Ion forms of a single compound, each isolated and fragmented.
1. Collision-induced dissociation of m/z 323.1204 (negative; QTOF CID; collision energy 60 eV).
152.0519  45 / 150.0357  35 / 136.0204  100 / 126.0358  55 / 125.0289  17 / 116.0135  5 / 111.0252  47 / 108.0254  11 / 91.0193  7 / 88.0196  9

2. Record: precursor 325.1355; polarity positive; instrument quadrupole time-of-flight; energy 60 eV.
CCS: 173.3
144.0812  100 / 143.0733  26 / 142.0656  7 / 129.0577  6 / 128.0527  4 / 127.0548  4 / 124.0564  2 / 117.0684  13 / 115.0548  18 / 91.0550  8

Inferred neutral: 324.1277 from 323.1204 as [M-H]-, 324.1282 from 325.1355 as [M+H]+
What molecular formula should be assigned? C19H17FN2O2. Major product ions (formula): from the [M+H]+ precursor, 144.0812 C10H10N+; 143.0733 C10H9N+; 142.0656 C10H8N+; 129.0577 C9H7N+; 115.0548 C9H7+. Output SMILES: Cc1cccc2[nH]cc(CC(=O)N3CCOc4ccc(F)cc43)c12.
